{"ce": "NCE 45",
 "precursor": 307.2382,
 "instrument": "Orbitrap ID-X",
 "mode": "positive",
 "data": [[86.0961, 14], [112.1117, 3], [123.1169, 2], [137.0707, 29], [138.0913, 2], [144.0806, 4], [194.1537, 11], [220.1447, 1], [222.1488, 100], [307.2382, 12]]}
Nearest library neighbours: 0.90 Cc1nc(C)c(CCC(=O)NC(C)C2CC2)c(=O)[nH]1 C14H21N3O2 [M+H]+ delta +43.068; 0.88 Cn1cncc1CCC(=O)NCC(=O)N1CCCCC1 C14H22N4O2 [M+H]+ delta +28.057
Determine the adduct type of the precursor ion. [M+H]+
Formula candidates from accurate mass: C18H30N2O2 (+0.6 ppm), C11H30N8S (-1.6 ppm), C16H35O3P (-4.8 ppm); 5 CHNOPSFCl formulas within 5 ppm
Based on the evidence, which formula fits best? C18H30N2O2
Top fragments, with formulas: 222.1488 C13H20NO2+, 194.1537 C12H20NO+, 144.0806 C10H10N+, 112.1117 C7H14N+, 86.0961 C5H12N+
Hydrogen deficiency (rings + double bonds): 5
Can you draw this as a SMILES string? CC12CCC(C(=O)NCCN3CCCCC3)(CC1=O)C2(C)C
